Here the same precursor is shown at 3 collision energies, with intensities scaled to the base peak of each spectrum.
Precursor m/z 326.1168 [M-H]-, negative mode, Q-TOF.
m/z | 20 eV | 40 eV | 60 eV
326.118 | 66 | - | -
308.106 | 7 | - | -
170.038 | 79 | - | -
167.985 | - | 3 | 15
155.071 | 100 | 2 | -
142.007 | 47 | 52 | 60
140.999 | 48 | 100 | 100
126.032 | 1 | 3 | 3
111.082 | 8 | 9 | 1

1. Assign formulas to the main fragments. 170.038 C8H9ClNO-; 167.985 C7H3ClNO2-; 155.071 C8H11O3-; 142.007 C6H5ClNO-
2. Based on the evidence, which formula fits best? C16H22ClNO4
3. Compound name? 3-[(3-chloro-2-ethoxyphenyl)carbamoyl]-2,2-diethylpropanoic acid
4. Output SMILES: CCOc1c(Cl)cccc1NC(=O)CC(CC)(CC)C(=O)O
